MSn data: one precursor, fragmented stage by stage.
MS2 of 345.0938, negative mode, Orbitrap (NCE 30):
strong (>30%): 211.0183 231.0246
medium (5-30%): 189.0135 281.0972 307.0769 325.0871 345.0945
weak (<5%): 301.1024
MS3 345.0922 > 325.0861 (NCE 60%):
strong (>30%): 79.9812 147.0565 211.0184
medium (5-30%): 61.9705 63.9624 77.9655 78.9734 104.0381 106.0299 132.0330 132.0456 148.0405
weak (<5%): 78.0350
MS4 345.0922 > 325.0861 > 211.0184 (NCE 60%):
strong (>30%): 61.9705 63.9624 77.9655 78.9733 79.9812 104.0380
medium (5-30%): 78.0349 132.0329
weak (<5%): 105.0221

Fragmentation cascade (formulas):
C14H18FN2O5S- -(FH)-> C14H17N2O5S- -(C6H10O2)-> C8H7N2O3S-
adduct: [M-H]-
formula: C14H19FN2O5S
smiles: CC(=O)Nc1cc(S(=O)(=O)NC(C)(C)CCC(=O)O)ccc1F
